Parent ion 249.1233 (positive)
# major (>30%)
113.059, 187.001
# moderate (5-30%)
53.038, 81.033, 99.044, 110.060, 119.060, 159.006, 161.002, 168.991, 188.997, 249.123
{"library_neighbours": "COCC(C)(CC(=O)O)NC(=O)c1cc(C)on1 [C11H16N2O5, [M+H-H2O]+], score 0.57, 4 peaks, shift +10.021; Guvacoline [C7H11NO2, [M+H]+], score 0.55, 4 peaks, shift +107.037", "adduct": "[M+H-H2O]+", "formula": "C13H18N2O4", "precursor_ion": "C13H17N2O3+", "groups": "carboxylic acid; amide; methoxy; pyridine", "smiles": "COCC(C)(CC(=O)O)NC(=O)c1cccc(C)n1", "instrument": "Orbitrap ID-X", "collision_energy": "NCE 20/30/60 merged"}
